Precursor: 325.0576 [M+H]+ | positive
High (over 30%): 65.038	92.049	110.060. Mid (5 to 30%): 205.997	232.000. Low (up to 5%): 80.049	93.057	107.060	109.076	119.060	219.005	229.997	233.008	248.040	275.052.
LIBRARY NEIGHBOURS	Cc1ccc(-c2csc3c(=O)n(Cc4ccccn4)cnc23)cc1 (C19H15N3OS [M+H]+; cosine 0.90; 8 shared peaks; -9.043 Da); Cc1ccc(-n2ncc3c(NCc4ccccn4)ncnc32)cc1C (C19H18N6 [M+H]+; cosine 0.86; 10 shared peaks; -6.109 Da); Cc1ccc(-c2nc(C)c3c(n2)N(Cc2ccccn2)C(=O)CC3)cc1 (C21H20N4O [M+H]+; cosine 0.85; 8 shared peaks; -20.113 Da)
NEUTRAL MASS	324.0503
CANDIDATE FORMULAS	C16H12N4S2 (0.0 ppm), C14H13ClN2O5 (-3.0 ppm), C7H18ClFN4O3S2 (+3.2 ppm); 45 CHNOPSFCl formulas within 5 ppm
FORMULA	C16H12N4S2
PRECURSOR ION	C16H13N4S2+
RDBE	13
SMILES	c1nc(NCc2ccccn2)c2c(-c3cccs3)csc2n1
INSTRUMENT	Orbitrap ID-X
COLLISION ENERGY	NCE 60
